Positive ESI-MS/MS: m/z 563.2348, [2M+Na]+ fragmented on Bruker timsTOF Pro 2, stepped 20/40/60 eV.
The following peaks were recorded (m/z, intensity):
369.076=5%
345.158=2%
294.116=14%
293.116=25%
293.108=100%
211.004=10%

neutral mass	270.1216
formula	C12H18N2O5
smiles	CN1C(=O)OCC1C(=O)N1CCC(C)(C(=O)O)CC1
